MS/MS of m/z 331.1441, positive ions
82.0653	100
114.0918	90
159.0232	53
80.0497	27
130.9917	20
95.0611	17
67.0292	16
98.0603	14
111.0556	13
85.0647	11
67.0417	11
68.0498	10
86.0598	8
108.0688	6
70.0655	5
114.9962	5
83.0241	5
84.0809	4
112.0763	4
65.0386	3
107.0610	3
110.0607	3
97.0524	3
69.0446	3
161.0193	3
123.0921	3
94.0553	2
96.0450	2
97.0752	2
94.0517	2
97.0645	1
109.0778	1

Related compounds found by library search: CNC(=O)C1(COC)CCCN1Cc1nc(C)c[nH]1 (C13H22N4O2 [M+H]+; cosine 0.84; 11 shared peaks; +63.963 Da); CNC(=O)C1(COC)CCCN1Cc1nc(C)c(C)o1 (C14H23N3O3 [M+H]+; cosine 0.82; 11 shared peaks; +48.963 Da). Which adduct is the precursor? [M+H]+. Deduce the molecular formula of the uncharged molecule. C13H22N4O4S. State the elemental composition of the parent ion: C13H23N4O4S+. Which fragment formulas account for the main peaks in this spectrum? 130.9917 C3H3N2O2S+, 114.0918 C6H12NO+, 111.0556 C5H7N2O+, 98.0603 C5H8NO+, 95.0611 C5H7N2+, 82.0653 C5H8N+, 80.0497 C5H6N+, 67.0292 C3H3N2+. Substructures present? amide, methoxy, sulfonamide, pyrrolidine, pyrazole. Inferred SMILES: CCn1cc(S(=O)(=O)N2CCCC2(COC)C(=O)NC)cn1. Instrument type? Bruker timsTOF Pro 2. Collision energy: 60 eV. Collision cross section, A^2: 171.4.
